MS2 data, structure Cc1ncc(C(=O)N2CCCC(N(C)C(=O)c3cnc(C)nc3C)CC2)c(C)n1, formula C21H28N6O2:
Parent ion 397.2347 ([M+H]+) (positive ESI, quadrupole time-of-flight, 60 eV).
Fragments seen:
++ (5-30%) | 80.0508 [C5H6N+]; 94.0296
+++ (>30%) | 135.0562 [C7H7N2O+]; 107.0615 [C6H7N2+]
